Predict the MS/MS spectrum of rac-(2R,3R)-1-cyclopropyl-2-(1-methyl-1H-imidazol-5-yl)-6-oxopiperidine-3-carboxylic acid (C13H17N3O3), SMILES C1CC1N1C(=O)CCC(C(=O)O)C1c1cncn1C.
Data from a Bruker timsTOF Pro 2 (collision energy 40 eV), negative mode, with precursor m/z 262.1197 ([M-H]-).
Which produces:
81.046 <100>(C4H5N2-) 135.093 <73>(C8H11N2-) 80.038 <17>(C4H4N2-) 117.044 <11>(C7H5N2-) 133.078 <11>(C8H9N2-) 120.070 <7>(C7H8N2-) 161.072 <6>(C9H9N2O-) 106.054 <3>(C6H6N2-) 93.045 <2>(C5H5N2-) 119.062 <2>(C7H7N2-) 82.029 <2>(C4H4NO-)
Collision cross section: 160.7
